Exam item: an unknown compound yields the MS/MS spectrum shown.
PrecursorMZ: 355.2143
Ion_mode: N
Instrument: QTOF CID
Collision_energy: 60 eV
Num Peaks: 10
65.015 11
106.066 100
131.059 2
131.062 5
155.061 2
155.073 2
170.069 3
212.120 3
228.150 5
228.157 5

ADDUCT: [M-H]-
FORMULA: C20H28N4O2
SMILES: O1CCC(NC(=O)Nc2cc(C(C)(C)C)nn2-c2cccc(C)c2)CC1
